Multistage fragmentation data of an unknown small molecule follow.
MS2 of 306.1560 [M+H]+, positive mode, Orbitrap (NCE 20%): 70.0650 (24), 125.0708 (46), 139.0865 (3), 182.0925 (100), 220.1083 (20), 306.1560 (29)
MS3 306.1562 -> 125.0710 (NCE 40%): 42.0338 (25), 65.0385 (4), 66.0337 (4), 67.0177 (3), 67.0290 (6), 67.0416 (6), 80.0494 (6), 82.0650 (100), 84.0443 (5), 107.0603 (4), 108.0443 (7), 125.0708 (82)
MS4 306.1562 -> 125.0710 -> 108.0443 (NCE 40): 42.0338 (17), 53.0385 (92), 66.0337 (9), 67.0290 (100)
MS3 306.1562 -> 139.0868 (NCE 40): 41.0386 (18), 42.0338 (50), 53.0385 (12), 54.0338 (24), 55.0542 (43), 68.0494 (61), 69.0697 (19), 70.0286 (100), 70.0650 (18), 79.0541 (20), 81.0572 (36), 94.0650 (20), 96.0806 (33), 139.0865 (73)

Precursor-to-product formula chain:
C14H20N5O3+ -(C8H11N3O2)-> C6H9N2O+ -(H3N)-> C6H6NO+
C14H20N5O3+ -(C7H9N3O2)-> C7H11N2O+
1. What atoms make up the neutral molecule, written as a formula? C14H19N5O3
2. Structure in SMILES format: Cc1cc(C)nc(OC2CCN(C(=O)N3CCNC3=O)C2)n1
